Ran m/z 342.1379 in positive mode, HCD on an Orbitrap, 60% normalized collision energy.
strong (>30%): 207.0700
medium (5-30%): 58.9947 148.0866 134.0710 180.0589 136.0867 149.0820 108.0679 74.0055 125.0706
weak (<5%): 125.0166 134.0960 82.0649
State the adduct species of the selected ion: [M+H]+. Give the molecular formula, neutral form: C17H19N5OS. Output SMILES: Cc1ccc(NC(=O)C(C)Sc2nc3nc(C)cc(C)n3n2)cc1.
